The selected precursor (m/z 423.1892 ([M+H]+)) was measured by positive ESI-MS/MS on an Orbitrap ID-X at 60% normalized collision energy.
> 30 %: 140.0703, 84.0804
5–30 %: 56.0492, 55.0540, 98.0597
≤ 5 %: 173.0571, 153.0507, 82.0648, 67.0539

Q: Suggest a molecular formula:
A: C22H25F3N2O3
Q: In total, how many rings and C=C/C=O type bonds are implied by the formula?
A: 10
Q: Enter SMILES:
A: Cc1cc(OC2CCN(C(=O)CCc3ccc(C(F)(F)F)cc3)CC2)cc(=O)n1C
